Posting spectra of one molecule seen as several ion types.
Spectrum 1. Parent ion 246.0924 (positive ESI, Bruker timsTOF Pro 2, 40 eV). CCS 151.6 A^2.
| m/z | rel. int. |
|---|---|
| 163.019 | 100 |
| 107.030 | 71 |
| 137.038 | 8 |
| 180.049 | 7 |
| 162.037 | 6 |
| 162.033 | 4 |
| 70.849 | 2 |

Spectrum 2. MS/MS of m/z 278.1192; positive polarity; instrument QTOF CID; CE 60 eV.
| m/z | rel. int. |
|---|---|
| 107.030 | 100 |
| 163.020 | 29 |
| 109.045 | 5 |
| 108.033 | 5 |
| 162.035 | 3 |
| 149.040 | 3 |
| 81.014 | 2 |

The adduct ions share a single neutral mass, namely 277.1113 from 246.0924 as [M+H-CH3OH]+, 277.1119 from 278.1192 as [M+H]+.
- Based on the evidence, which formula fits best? C15H16FNO3
- Note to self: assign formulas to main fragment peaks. from the [M+H]+ precursor, 163.020 C9H4FO2+, 109.045 C7H6F+, 107.030 C7H4F+
- Candidate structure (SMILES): COCC(NC(=O)c1cc2cc(F)ccc2o1)C1CC1
